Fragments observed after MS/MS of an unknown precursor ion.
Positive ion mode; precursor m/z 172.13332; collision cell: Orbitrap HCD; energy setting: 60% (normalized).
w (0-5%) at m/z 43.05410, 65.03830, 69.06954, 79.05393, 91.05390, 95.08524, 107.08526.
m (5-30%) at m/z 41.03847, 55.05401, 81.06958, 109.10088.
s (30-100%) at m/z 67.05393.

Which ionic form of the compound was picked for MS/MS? [M+H]+. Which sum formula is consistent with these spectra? C9H17NO2. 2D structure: CC1CCCC(C(N)C(=O)O)C1. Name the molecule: 2-amino-2-(3-methylcyclohexyl)acetic Acid.
